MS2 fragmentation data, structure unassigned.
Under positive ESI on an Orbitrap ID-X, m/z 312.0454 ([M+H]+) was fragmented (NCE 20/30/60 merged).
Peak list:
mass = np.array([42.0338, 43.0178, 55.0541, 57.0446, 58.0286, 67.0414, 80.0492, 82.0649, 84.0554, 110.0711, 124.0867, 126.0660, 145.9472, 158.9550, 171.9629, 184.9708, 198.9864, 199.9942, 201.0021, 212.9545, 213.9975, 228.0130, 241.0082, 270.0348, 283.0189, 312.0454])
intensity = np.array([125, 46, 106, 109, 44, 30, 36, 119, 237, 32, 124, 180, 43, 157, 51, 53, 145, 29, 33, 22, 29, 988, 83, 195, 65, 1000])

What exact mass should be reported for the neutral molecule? 311.0382. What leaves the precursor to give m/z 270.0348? C2H2O. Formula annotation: C11H14BrN5O. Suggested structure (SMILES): Cc1nc(CN2CC(Cn3cc(Br)cn3)C2)no1.
